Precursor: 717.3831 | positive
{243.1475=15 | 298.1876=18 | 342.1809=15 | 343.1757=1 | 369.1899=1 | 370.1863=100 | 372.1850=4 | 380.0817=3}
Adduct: [2M+Na]+
Formula: C17H25N5O3
Rdbe: 8
Smiles: COC(=O)c1cn(C2CCN(C(C)c3ncc(C(C)(C)C)o3)C2)nn1
Instrument: Bruker timsTOF Pro 2
Collision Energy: 40 eV
Ccs: 261.4
